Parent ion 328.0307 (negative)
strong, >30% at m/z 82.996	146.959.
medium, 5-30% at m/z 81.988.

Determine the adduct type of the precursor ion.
[M-H]-
Which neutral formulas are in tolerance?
C15H14Cl2FNO2 (-1.8 ppm), C13H15NO5S2 (-3.6 ppm), C9H6ClF2N9O (+8.5 ppm); 89 CHNOPSFCl formulas within 10 ppm
Formula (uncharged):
C13H15NO5S2
Major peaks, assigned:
146.959 C4H3O2S2-; 82.996 C4H3S-; 81.988 C4H2S-
Resolved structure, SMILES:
CC(C)N(Cc1ccco1)S(=O)(=O)c1csc(C(=O)O)c1
Any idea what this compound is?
4-{[(furan-2-yl)methyl](propan-2-yl)sulfamoyl}thiophene-2-carboxylic acid
Which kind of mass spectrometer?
Bruker timsTOF Pro 2
Collision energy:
40 eV
Collision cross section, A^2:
198.6
